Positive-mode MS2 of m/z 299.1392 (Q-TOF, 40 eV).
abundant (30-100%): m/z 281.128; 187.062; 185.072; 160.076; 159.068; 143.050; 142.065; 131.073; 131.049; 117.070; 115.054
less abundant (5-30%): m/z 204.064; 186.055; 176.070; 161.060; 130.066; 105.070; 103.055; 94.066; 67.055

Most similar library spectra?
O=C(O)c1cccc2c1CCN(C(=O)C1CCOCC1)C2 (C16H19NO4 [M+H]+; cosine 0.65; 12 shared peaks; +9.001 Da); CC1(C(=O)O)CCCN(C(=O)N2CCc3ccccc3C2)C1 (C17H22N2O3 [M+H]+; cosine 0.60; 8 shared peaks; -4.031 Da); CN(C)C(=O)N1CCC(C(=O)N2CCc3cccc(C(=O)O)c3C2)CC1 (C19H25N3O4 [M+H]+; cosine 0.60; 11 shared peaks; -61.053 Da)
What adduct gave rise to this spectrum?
[M+H]+
Give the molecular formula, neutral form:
C17H18N2O3
In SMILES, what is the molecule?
N#CC1(C(=O)N2CCc3ccc(C(=O)O)cc3C2)CCCC1
